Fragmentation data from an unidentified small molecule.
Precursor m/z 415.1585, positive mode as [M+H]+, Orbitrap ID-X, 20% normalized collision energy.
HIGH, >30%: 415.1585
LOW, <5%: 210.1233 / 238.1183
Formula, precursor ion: C18H22F3N4O4+
Empirical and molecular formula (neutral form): C18H21F3N4O4
Sum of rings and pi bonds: 9
Compound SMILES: CCN1CCC2(CC1)NC(=O)N(CC(=O)Nc1ccc(OC(F)(F)F)cc1)C2=O
